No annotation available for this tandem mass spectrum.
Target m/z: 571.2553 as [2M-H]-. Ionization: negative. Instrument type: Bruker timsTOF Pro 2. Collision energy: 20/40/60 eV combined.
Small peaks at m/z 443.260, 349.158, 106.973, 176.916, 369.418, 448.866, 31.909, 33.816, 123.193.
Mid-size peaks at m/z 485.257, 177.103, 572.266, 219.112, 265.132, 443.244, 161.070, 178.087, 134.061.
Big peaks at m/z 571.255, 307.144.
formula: C16H18N2O3
groups: amide; methoxy; pyridine; furan
smiles: COc1nc(C)ccc1C(=O)NC1CCCc2occc21
